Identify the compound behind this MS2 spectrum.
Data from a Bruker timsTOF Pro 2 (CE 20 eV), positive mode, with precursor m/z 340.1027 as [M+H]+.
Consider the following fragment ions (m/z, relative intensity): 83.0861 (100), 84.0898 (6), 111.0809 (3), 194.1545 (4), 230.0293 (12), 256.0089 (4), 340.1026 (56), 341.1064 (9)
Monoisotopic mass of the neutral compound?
339.0946
Annotated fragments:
256.0089 C9H11BrN3O+; 230.0293 C8H13BrN3+; 194.1545 C12H20NO+; 111.0809 C7H11O+; 83.0861 C6H11+
Interpret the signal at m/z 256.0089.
C9H11BrN3O+
Determine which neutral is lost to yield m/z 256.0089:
C6H12
What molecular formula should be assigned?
C15H22BrN3O
Key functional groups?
amide; piperidine; pyrazole; aryl bromide
Identify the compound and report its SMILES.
C=CC(C)(CC)C(=O)N1CCC(n2cc(Br)cn2)CC1
